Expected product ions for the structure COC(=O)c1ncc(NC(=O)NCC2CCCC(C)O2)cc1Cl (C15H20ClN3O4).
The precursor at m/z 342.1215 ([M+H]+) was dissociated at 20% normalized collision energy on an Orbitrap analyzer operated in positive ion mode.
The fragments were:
95.0855(73)
113.0961(41)
130.1227(169)
155.0008(269)
173.0114(657)
198.0066(123)
198.9906(206)
213.0065(109)
292.0853(137)
310.0958(350)
328.1061(1000)
342.1215(223)
